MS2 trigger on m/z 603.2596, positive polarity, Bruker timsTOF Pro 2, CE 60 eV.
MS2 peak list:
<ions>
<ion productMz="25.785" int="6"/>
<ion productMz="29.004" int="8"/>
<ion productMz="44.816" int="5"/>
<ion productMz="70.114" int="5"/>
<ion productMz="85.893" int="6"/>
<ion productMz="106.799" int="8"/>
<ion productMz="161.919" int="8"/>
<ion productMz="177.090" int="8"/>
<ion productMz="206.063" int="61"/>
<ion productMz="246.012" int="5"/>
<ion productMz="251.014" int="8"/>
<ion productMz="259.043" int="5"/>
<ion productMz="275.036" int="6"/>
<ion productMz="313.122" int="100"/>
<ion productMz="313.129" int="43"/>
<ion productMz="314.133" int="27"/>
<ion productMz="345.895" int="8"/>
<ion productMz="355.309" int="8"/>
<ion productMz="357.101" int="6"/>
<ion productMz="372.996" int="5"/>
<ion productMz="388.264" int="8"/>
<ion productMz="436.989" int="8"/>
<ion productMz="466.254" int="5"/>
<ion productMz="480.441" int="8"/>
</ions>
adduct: [2M+Na]+
neutral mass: 290.1354
formula: C12H17F3N4O
groups: amide; secondary amine; piperazine; pyrazole; trifluoromethyl
name: 1-[1-(propan-2-yl)-5-(trifluoromethyl)-1H-pyrazole-4-carbonyl]piperazine
smiles: N1(C(=O)c2cnn(C(C)C)c2C(F)(F)F)CCNCC1
